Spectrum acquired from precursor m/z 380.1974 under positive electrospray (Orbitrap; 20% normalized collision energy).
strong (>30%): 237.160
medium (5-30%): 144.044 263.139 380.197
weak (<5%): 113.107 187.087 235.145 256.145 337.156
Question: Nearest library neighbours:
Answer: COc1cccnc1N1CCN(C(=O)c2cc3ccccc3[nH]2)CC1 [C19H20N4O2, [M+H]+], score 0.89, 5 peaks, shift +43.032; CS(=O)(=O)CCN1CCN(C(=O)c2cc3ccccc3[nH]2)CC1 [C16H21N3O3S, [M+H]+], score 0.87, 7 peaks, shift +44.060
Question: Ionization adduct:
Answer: [M+H]+
Question: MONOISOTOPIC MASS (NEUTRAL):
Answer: 379.1896
Question: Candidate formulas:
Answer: C16H30ClF4NO2 (0.0 ppm), C14H27ClFN7O2 (+0.6 ppm), C22H25N3O3 (+1.4 ppm), C19H26FN3O4 (-1.6 ppm), C17H34ClN3S2 (+4.9 ppm); 31 CHNOPSFCl formulas within 5 ppm
Question: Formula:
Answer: C22H25N3O3
Question: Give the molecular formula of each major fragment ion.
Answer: 263.139 C14H19N2O3+, 237.160 C13H21N2O2+, 187.087 C11H11N2O+, 144.044 C9H6NO+
Question: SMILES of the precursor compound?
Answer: COc1ccc(OCCN2CCN(C(=O)c3cc4ccccc4[nH]3)CC2)cc1
